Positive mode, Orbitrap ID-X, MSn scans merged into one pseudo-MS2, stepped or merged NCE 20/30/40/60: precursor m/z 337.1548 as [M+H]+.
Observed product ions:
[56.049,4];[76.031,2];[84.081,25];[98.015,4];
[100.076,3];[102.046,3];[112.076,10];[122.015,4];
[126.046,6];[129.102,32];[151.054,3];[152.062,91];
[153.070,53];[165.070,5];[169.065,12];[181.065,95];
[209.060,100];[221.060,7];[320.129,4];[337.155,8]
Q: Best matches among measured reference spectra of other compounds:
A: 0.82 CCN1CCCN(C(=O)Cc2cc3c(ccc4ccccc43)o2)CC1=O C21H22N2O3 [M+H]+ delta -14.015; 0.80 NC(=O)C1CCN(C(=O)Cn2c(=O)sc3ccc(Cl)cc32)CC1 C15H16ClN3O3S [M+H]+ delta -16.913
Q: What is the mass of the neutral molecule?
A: 336.1474
Q: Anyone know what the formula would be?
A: C20H20N2O3
Q: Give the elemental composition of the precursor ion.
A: C20H21N2O3+
Q: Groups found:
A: amide, benzene ring, piperidine, furan
Q: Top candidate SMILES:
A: NC(=O)C1CCCN(C(=O)Cc2cc3c(ccc4ccccc43)o2)C1
